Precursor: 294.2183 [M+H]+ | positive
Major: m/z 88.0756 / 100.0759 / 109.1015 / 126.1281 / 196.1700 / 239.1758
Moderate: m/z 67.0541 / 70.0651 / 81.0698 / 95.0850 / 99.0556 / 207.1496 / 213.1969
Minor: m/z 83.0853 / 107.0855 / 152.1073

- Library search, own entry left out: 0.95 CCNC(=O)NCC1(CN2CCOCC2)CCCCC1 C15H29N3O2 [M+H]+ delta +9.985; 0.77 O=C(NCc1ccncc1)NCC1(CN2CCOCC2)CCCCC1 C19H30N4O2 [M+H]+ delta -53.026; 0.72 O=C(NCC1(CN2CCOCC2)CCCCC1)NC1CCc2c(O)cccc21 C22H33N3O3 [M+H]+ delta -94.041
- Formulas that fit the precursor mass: C16H27N3O2 (+2.4 ppm), C11H28ClN7 (+5.3 ppm), C9H24FN9O (+7.6 ppm), C13H31N3O2S (-9.1 ppm); 9 CHNOPSFCl formulas within 10 ppm
- So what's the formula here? C16H27N3O2
- Predicted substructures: tertiary amine; urea; morpholine; alkyne
- Inferred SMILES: N(CC1(CN2CCOCC2)CCCCC1)C(=O)NCC#C
- MS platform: Bruker timsTOF Pro 2
- Collision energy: 40 eV
- CCS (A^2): 168.6
